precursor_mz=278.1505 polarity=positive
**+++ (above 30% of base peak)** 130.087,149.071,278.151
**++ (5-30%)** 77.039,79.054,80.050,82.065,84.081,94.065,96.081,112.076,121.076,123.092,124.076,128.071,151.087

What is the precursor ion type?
[M+H]+
Mass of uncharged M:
277.1426
From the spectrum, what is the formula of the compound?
C14H19N3O3
What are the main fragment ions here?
151.087 C8H11N2O+; 149.071 C8H9N2O+; 130.087 C6H12NO2+; 128.071 C6H10NO2+; 124.076 C7H10NO+; 112.076 C6H10NO+; 94.065 C6H8N+; 82.065 C5H8N+
Unsaturation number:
7
Please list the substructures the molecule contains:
carboxylic acid; amide; piperidine; pyrimidine
SMILES:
CC(C)c1ncncc1C(=O)N1CCC(C(=O)O)CC1
Instrument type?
Bruker timsTOF Pro 2
CE:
20/40/60 eV combined
Collision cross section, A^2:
166.3
